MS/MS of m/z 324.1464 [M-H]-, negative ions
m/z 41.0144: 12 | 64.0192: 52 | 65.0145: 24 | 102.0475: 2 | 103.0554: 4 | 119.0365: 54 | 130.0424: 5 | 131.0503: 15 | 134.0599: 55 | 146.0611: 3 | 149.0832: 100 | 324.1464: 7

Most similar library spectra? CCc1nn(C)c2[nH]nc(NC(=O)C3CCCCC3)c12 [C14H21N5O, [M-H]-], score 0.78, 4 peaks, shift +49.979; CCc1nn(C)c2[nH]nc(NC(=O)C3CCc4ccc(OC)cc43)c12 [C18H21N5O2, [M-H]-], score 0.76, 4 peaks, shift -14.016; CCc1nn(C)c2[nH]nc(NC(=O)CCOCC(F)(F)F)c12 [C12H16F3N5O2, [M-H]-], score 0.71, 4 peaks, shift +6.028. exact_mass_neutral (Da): 325.1539. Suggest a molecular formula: C17H19N5O2. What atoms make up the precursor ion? C17H18N5O2-. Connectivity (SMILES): CCc1nn(C)c2n[nH]c(NC(=O)C3CCc4cccc(O)c43)c12. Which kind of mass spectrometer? Orbitrap ID-X, MSn scans merged into one pseudo-MS2. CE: stepped or merged NCE 20/30/40/60.
